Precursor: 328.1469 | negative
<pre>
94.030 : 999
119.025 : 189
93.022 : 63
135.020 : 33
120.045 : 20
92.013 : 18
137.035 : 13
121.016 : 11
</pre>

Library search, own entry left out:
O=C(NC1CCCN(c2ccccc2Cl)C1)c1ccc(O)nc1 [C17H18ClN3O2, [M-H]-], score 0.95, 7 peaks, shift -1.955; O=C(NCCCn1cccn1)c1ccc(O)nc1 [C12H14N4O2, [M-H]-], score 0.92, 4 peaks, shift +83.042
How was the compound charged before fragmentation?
[M-H]-
Top-ranked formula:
C18H20FN3O2
Which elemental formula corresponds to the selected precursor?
C18H19FN3O2-
What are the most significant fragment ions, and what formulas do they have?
135.020 C6H3N2O2-, 119.025 C6H3N2O-, 94.030 C5H4NO-, 93.022 C5H3NO-
Proposed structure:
Cc1cc(F)ccc1N1CCCC(NC(=O)c2ccc(O)nc2)C1
MS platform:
Bruker timsTOF Pro 2
CE:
60 eV
CCS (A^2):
188.7
